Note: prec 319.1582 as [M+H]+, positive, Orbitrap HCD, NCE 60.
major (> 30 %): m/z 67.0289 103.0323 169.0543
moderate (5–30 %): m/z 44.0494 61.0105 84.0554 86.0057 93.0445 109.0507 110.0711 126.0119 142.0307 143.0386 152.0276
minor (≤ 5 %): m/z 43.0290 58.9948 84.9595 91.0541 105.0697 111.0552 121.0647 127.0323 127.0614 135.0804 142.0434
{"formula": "C16H22N4OS", "smiles": "Cc1ccc(C(C)C)c(OCCSc2nc(N)cc(N)n2)c1"}
